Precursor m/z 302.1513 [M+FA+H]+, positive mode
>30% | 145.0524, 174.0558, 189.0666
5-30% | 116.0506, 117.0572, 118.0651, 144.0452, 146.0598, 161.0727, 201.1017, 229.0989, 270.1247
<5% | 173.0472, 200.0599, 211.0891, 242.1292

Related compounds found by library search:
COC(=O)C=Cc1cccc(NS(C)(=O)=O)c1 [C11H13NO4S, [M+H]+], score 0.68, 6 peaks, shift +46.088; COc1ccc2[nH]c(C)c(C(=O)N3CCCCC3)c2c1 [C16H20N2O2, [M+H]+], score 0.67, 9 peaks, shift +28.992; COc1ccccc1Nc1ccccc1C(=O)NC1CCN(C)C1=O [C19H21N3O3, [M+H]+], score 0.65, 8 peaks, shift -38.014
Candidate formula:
C15H17N3O
Major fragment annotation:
201.1017 C12H13N2O+; 161.0727 C9H9N2O+; 146.0598 C9H8NO+; 145.0524 C9H7NO+; 144.0452 C9H6NO+; 118.0651 C8H8N+; 117.0572 C8H7N+; 116.0506 C8H6N+
Functional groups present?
amide; nitrile; pyridine
Propose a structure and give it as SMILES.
N#CCC(CC)NC(=O)c1ccc2cc(C)cn2c1
Instrument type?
Bruker timsTOF Pro 2
Which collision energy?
40 eV
